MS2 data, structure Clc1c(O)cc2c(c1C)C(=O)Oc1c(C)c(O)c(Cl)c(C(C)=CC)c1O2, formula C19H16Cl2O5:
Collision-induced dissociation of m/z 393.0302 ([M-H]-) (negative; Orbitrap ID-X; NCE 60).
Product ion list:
138.995:628 145.065:266 157.006:261 182.985:343 222.068:182 233.059:135 234.067:202 250.062:241 257.036:179 265.086:308 269.036:288 271.016:169 283.015:145 285.031:212 286.039:457 297.030:372 298.039:518 301.062:605 313.026:163 314.034:999
